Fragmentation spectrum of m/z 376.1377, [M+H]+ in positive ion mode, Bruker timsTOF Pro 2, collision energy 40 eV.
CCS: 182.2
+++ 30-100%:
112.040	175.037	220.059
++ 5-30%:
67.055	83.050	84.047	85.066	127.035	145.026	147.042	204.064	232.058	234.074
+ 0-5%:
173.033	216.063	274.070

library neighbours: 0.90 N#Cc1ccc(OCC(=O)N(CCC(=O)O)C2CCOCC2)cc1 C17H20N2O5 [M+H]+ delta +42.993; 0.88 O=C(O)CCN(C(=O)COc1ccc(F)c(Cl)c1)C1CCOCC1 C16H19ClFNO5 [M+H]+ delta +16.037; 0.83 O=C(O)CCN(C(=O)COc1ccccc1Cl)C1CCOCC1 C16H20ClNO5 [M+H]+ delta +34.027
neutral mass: 375.1294
candidate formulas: C17H20F3NO5 (+2.8 ppm), C14H18N9O2P (-4.5 ppm), C14H21N3O9 (+7.0 ppm), C14H31Cl2N3S2 (-8.6 ppm); 97 CHNOPSFCl formulas within 10 ppm
formula: C17H20F3NO5
rdbe: 7
smiles: C1(N(CCC(=O)O)C(=O)COc2cccc(C(F)(F)F)c2)CCOCC1
